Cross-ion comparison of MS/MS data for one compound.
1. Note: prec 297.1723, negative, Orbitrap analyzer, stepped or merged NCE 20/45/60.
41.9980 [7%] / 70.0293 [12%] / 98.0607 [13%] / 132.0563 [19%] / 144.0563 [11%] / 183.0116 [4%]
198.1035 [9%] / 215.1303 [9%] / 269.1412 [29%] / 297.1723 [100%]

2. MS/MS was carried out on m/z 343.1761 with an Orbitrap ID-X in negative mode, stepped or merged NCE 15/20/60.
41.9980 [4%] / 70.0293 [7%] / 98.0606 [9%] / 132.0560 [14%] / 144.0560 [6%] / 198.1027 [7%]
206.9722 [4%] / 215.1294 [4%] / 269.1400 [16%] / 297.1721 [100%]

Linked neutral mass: 298.1796 from 297.1723 as [M-H]-, 298.1779 from 343.1761 as [M+HCOO]-
{"formula": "C17H22N4O", "fragments": "from the [M+HCOO]- precursor, 297.1721 C17H21N4O-; 269.1400 C15H17N4O-; 198.1027 C12H12N3-; 132.0560 C7H6N3-; 98.0606 C5H8NO-", "smiles": "c12ccccc1[nH]c(N1CCC(NC(=O)C3CCC3)CC1)n2"}
